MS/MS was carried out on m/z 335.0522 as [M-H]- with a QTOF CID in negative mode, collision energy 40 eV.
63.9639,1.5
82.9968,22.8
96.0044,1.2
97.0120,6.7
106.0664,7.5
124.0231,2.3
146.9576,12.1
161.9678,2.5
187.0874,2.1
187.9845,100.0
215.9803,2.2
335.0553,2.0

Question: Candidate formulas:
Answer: C14H11F2N4O2P (+2.1 ppm), C15H16N2O3S2 (-2.3 ppm), C9H21ClN2O5S2 (+4.3 ppm); 115 CHNOPSFCl formulas within 10 ppm
Question: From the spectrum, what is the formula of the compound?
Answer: C15H16N2O3S2
Question: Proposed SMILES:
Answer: Cc1ccc(N2CCC(NS(=O)(=O)c3cccs3)C2=O)cc1
